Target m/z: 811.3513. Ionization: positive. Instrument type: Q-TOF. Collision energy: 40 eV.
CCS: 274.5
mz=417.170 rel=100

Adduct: [2M+Na]+
Formula: C22H23FN4O2
Precursor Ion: C44H46F2N8NaO4+
